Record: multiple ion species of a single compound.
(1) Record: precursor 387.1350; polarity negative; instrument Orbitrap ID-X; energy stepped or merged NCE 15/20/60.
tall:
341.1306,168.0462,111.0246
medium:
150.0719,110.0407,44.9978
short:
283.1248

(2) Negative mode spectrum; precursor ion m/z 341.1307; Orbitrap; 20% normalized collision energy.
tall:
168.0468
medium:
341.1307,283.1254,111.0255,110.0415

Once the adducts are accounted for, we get 342.1368 from 387.1350 as [M+HCOO]-; 342.1380 from 341.1307 as [M-H]-.
Question: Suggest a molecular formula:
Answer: C19H19FN2O3
Question: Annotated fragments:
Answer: from the [M-H]- precursor, 283.1254 C17H16FN2O-; 168.0468 C8H7FNO2-; 111.0255 C6H4FO-
Question: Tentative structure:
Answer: O=C(COc1ccc(F)cc1)NC1CCC(=O)NC1c1ccccc1
